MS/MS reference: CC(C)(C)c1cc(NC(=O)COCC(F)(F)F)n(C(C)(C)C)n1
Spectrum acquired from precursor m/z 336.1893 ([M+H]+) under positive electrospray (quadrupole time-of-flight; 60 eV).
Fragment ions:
83.0117|14; 96.0566|70; 113.0217|100; 122.0721|31; 124.0512|18; 136.0876|54; 137.0951|35; 152.1192|53
